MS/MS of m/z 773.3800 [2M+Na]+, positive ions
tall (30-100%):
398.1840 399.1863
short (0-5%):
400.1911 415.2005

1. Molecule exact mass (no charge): 375.1947
2. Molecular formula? C23H25N3O2
3. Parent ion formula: C46H50N6NaO4+
4. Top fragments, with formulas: 398.1840 C23H25N3NaO2+
5. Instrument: Bruker timsTOF Pro 2
6. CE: 20/40/60 eV combined
7. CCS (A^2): 264.6
